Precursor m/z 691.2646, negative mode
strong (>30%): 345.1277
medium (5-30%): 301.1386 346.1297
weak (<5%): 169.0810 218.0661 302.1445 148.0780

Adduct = [2M-H]-
Formula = C18H22N2O3S
Fragments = 345.1277 C18H21N2O3S-; 301.1386 C17H21N2OS-; 169.0810 C8H13N2S-
Groups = carboxylic acid, amide, benzene ring, thiazole
Smiles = CC(C)(C)c1nc(CNC(=O)CCc2ccc(C(=O)O)cc2)cs1
Instrument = Bruker timsTOF Pro 2
Collision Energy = 20/40/60 eV combined
Ccs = 259.2
